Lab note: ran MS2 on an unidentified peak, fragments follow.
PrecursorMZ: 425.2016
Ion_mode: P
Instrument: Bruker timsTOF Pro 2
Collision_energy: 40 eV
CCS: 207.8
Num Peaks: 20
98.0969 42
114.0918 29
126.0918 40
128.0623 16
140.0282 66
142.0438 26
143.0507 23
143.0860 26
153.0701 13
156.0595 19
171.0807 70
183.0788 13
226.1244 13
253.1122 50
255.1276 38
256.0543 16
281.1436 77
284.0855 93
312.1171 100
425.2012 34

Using [M+H]+, the arithmetic 425.2016 - 1.0073 gives 424.1943 Da for M.
The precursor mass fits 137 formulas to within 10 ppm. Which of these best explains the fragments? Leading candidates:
C18H23F3N8O -0.9 ppm, 83%
C16H33F4N2O2PS +1.6 ppm, 76%
C14H30FN8O2PS +2.2 ppm, 87%
C17H27F3N4O5 +2.3 ppm, 86%
C23H28N4O2S +2.4 ppm, 100%
Fragment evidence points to C23H28N4O2S; deviation +2.4 ppm, 12 rings plus double bonds.
MS2 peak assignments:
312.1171 C17H18N3OS+, loss of C6H11NO
284.0855 C15H14N3OS+, loss of C8H15NO
281.1436 C13H21N4OS+, loss of C10H8O
255.1276 C11H19N4OS+, loss of C12H10O
253.1122 C11H17N4OS+, loss of C12H12O
171.0807 C12H11O+, loss of C11H18N4OS
140.0282 C5H6N3S+, loss of C18H23NO2
126.0918 C7H12NO+, loss of C16H17N3OS
98.0969 C6H12N+, loss of C17H17N3O2S
Fragments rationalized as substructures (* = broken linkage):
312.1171 *Cc1nnc(SCCOc2ccc3ccccc3c2)n1CC
281.1436 *CCSc1nnc(CN2CCCCCC2=O)n1CC
255.1276 *Sc1nnc(CN2CCCCCC2=O)n1CC
253.1122 *Sc1nnc(CN2CCCCCC2=O)n1CC
Identification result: 1-[(4-ethyl-5-{[2-(naphthalen-2-yloxy)ethyl]sulfanyl}-4H-1,2,4-triazol-3-yl)methyl]azepan-2-one (C23H28N4O2S) with SMILES CCn1c(CN2CCCCCC2=O)nnc1SCCOc1ccc2ccccc2c1.
